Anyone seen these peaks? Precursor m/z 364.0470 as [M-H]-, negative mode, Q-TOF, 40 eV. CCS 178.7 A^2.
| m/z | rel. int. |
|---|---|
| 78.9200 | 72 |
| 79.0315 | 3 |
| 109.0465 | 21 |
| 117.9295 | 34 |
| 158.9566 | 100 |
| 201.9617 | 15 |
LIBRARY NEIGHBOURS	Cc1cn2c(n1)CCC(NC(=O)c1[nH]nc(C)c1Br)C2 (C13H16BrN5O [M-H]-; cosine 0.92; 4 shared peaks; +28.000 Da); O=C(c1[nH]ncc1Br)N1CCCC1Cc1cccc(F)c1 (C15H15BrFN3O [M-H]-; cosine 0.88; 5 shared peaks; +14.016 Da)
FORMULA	C16H17BrFN3O
FRAGMENTS	201.9617 C5H5BrN3O-; 158.9566 C4H4BrN2-; 109.0465 C7H6F-; 78.9200 Br-
SMILES	Cc1n[nH]c(C(=O)NC2(Cc3cccc(F)c3)CCC2)c1Br
